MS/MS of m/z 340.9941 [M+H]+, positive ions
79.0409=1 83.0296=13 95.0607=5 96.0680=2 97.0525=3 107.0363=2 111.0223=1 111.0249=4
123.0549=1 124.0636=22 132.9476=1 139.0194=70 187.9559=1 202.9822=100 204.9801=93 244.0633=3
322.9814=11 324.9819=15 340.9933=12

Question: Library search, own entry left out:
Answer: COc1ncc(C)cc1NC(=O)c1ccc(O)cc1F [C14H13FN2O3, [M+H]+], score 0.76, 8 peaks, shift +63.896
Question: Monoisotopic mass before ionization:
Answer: 339.9859
Question: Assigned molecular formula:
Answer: C13H10BrFN2O3
Question: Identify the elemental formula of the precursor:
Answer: C13H11BrFN2O3+
Question: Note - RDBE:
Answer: 9
Question: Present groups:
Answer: amide, phenol, benzene ring, pyridine, aryl fluoride, aryl bromide
Question: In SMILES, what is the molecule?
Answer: Cn1cc(Br)c(=O)c(NC(=O)c2ccc(O)cc2F)c1
Question: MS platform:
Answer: Bruker timsTOF Pro 2
Question: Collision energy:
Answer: 20/40/60 eV combined
Question: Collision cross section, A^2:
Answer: 164.8
